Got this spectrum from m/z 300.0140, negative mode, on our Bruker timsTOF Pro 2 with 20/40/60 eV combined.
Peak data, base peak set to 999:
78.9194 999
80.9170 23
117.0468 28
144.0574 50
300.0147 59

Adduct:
[M-H]-
Formula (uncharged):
C14H12BrN3
Which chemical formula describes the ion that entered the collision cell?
C14H11BrN3-
Can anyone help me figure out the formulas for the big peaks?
144.0574 C8H6N3-, 78.9194 Br-
Which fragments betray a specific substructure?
78.9194 = bromide
Structural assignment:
CC(Nc1ccc(C#N)cn1)c1ccccc1Br
Name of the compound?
6-{[1-(2-bromophenyl)ethyl]amino}pyridine-3-carbonitrile
